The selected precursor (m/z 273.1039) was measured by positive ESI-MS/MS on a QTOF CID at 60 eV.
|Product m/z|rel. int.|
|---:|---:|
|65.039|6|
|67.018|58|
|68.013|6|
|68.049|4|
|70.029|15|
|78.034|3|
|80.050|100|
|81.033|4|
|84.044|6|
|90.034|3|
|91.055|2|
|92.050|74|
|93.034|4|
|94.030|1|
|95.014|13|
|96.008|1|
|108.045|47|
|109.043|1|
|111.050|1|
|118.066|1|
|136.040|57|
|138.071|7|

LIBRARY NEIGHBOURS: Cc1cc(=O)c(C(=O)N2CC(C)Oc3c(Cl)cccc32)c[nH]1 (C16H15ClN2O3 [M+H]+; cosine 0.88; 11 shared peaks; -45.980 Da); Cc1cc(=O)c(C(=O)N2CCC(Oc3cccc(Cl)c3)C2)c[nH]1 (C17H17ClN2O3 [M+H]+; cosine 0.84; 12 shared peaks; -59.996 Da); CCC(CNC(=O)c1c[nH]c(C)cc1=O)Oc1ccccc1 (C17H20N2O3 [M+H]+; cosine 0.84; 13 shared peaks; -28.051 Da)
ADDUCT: [M+H]+
NEUTRAL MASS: 272.0961
CANDIDATE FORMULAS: C7H15ClF2N6O (+0.8 ppm), C9H19Cl2FN4 (-1.7 ppm), C15H13FN2O2 (+1.9 ppm), C14H18ClFO2 (-4.8 ppm), C11H22Cl2O3 (+7.4 ppm); 30 CHNOPSFCl formulas within 10 ppm
FORMULA: C15H13FN2O2
FRAGMENTS: 136.040 C7H6NO2+, 108.045 C6H6NO+, 92.050 C6H6N+, 80.050 C5H6N+, 70.029 C3H4NO+
NAME: 5-(6-fluoro-2,3-dihydro-1H-indole-1-carbonyl)-2-methyl-1,4-dihydropyridin-4-one
SMILES: C(=O)(c1c[nH]c(C)cc1=O)N1CCc2ccc(F)cc21
